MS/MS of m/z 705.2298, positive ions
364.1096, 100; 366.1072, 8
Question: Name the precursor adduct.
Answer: [2M+Na]+
Question: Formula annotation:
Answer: C18H19N3O2S
Question: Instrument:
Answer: Bruker timsTOF Pro 2
Question: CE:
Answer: 20 eV
Question: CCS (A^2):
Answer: 250.5
